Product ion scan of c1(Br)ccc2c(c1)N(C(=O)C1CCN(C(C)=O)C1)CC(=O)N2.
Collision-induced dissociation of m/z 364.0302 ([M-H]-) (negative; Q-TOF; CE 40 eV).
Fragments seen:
strong (>30%): 78.9190 [Br-] 194.9561 [C7H4BrN2-] 210.9511 [C7H4BrN2O-] 222.9513 [C8H4BrN2O-] 224.9669 [C8H6BrN2O-] 294.0244 [C12H13BrN3O-] 336.0344 [C14H15BrN3O2-] 364.0290 [C15H15BrN3O3-]
medium (5-30%): 145.0411 [C8H5N2O-] 156.0667 206.9571 [C8H4BrN2-] 209.9436 [C7H3BrN2O-] 223.9598 [C8H5BrN2O-] 251.9543 [C9H5BrN2O2-] 264.0142 [C11H11BrN3-] 322.0199 [C13H13BrN3O2-]
